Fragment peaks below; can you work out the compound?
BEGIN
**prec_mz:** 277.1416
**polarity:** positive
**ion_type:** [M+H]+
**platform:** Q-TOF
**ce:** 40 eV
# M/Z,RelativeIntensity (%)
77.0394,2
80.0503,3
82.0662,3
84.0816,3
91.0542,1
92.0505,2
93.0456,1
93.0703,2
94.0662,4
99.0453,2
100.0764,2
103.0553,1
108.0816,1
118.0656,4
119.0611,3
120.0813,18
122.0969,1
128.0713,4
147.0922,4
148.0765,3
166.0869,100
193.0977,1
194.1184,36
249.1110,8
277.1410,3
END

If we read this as [M+H]+, the neutral should be 277.1416 - 1.0073 = 276.1343 Da.
10 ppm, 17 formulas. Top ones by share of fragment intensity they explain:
C9H17FN6O3 -1.1 ppm, 93%
C10H21N4O3P -2.9 ppm, 92%
C12H16N6O2 +3.1 ppm, 99%
C7H17ClN10 +6.2 ppm, 81%
C9H20N6O2S -9.1 ppm, 70%
Chosen: C12H16N6O2. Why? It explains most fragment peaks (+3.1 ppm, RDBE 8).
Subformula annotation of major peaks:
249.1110 C10H13N6O2+, loss of ethylene (C2H4)
128.0713 C6H10NO2+, loss of C6H7N5
94.0662 C6H8N+, loss of C6H9N5O2
84.0816 C5H10N+, loss of C7H7N5O2; tetrahydropyridinium (piperidine type)
82.0662 C5H8N+, loss of C7H9N5O2
80.0503 C5H6N+, loss of C7H11N5O2
Match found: C12H16N6O2 / CCOC(=O)C1CCCN(c2ccc3nnnn3n2)C1
Because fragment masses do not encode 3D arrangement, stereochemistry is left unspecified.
